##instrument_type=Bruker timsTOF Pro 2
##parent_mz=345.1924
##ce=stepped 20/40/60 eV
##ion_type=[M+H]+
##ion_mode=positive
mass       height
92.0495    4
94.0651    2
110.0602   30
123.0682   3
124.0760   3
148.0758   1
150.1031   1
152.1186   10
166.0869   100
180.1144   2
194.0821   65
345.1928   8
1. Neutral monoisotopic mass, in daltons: 344.1848
2. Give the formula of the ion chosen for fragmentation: C18H25N4O3+
3. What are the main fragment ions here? 194.0821 C10H12NO3+; 166.0869 C9H12NO2+; 152.1186 C8H14N3+; 110.0602 C6H8NO+; 92.0495 C6H6N+
4. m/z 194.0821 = C10H12NO3+
5. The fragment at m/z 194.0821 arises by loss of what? C8H13N3
6. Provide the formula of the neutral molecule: C18H24N4O3
7. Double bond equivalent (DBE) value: 9
8. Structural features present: amide; alcohol; pyridine; piperidine; imidazole
9. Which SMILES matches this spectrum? Cc1ccn(CC(C)(O)C(=O)N2CCC(c3c[nH]cn3)CC2)c(=O)c1
